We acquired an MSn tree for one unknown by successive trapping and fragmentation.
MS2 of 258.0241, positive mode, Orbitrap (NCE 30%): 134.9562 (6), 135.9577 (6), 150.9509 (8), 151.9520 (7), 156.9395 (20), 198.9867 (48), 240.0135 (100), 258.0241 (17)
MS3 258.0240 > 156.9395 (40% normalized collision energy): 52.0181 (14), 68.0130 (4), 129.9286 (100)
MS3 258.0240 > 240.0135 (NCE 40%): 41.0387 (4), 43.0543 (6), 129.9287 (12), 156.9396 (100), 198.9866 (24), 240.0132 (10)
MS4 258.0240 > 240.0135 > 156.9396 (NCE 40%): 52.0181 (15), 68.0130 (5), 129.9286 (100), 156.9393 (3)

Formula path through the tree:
C9H13BrN3O+ -(C5H11NO)-> C4H2BrN2+
C9H13BrN3O+ -(H2O)-> C9H11BrN3+ -(C5H9N)-> C4H2BrN2+
1. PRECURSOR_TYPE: [M+H]+
2. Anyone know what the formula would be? C9H12BrN3O
3. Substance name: 5-bromo-N-methyl-2-propan-2-ylpyrimidine-4-carboxamide
4. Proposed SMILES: CNC(=O)c1nc(C(C)C)ncc1Br
